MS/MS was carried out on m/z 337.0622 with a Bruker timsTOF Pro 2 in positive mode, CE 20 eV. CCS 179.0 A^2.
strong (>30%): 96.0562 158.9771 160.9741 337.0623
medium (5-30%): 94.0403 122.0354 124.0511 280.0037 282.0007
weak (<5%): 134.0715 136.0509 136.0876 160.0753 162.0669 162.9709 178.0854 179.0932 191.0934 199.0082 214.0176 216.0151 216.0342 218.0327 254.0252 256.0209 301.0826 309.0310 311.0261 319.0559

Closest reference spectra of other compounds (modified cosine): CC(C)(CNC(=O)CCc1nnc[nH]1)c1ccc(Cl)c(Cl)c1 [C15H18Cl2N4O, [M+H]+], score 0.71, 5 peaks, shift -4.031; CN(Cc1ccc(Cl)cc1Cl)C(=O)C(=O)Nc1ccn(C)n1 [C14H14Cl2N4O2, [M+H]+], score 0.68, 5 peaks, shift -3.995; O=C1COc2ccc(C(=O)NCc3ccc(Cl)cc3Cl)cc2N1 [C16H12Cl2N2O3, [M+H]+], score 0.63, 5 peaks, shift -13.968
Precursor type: [M+H]+
What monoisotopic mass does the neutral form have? 336.0545
Assigned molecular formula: C15H14Cl2N4O
Annotate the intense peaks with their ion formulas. 158.9771 C7H5Cl2+; 124.0511 C5H6N3O+; 96.0562 C4H6N3+
Structure, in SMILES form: Nc1nccnc1C(=O)N(Cc1ccc(Cl)c(Cl)c1)C1CC1
